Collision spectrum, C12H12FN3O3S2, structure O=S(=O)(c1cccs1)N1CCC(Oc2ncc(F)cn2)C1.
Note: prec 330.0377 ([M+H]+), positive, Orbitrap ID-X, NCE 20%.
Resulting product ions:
mz = 68.0493 115.0302 146.9569 152.0527 216.0149 330.0378
rel_int = 3 25 28 3 100 8
label = [C4H6N+] [C4H4FN2O+] [C4H3O2S2+] - [C8H10NO2S2+] [C12H13FN3O3S2+]
